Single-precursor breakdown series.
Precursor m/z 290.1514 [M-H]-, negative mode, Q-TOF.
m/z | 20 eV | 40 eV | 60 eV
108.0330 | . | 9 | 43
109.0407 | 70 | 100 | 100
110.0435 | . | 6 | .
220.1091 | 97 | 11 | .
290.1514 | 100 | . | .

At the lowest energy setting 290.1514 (C15H20N3O3-) is the base peak; at the highest, 109.0407 (C5H5N2O-) is.
formula: C15H21N3O3
smiles: CCCC(=O)N1CCCCC1C(=O)Nc1cnccc1O
name: 1-butanoyl-N-(4-hydroxypyridin-3-yl)piperidine-2-carboxamide
